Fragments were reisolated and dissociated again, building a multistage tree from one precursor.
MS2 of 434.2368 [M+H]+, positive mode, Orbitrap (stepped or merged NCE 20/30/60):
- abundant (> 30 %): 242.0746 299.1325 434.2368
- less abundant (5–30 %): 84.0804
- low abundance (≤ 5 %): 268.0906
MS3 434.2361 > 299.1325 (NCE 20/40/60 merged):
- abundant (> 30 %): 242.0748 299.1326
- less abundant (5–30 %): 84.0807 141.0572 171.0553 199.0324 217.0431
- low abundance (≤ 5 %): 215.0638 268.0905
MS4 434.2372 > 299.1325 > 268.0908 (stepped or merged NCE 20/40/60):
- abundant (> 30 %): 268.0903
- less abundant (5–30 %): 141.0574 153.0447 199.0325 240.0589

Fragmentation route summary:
C25H32N5S+ -(C9H13N)-> C16H19N4S+ -(CH5N)-> C15H14N3S+
1. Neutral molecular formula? C25H31N5S
2. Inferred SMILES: Cc1cccc(CCNC(=S)Nc2ccc3nc(N4CCN(C)CC4)cc(C)c3c2)c1
3. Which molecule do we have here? 3-[4-METHYL-2-(4-METHYLPIPERAZIN-1-YL)QUINOLIN-6-YL]-1-[2-(3-METHYLPHENYL)ETHYL]THIOUREA
